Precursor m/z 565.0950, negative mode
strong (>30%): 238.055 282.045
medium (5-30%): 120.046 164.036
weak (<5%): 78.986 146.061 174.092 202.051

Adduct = [2M-H]-
Formula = C12H13NO5S
Precursor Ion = C24H25N2O10S2-
Fragments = 282.045 C12H12NO5S-; 238.055 C11H12NO3S-; 164.036 C8H6NO3-; 120.046 C7H6NO-
Smiles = O=C(O)c1cccc(C(=O)NC2CCS(=O)(=O)C2)c1
Instrument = Bruker timsTOF Pro 2
Collision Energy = 40 eV
Ccs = 229.2
